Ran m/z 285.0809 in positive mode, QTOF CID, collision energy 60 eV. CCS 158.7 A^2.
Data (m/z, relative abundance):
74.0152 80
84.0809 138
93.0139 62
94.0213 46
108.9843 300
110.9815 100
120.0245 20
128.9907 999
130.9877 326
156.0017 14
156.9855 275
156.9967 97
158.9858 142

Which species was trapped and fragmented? [M+H]+
Formula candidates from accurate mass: C9H15F2N2O4P (-0.4 ppm), C13H14ClFN2O2 (+3.0 ppm), C12H17N2O2PS (-4.3 ppm), C16H13ClN2O (+7.0 ppm); 39 CHNOPSFCl formulas within 10 ppm
Based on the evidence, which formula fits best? C13H14ClFN2O2
Annotation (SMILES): O=C(NC1CCCCNC1=O)c1ccc(F)cc1Cl
